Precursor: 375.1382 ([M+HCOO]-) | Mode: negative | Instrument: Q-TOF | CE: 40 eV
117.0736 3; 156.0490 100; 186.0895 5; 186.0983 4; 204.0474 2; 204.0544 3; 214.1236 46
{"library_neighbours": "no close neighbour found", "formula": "C18H22N2O2S", "fragments": "156.0490 C7H10NOS-", "rdbe": "9", "smiles": "O=C(NCC1CC1)C1CSCN1C(=O)C1CC1c1ccccc1"}
